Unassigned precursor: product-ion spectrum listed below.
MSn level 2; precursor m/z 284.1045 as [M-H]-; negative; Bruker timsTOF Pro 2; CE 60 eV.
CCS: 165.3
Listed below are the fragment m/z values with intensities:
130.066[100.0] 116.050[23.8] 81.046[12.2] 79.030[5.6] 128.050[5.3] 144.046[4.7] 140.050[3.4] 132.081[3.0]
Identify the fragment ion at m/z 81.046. C4H5N2-. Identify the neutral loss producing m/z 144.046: C6H8N2O2. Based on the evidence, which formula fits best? C15H15N3O3. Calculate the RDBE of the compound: 10. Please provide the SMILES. C(=O)(O)CC1CN(C(=O)c2n[nH]cc2C)c2ccccc21.
